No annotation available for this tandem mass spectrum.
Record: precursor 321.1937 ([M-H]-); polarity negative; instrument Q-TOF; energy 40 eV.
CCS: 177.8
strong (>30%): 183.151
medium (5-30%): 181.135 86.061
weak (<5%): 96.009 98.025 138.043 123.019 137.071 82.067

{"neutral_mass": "322.2005", "precursor_ion": "C16H25N4O3-", "fragments": "183.151 C10H19N2O-, 181.135 C10H17N2O-, 138.043 C6H6N2O2-, 86.061 C4H8NO-", "formula": "C16H26N4O3", "rdbe": "6", "groups": "amide, urea, piperidine", "name": "N-(3,5-dimethyl-1,2-oxazol-4-yl)-3-[(2-methylpropanamido)methyl]piperidine-1-carboxamide", "smiles": "Cc1noc(C)c1NC(=O)N1CCCC(CNC(=O)C(C)C)C1"}
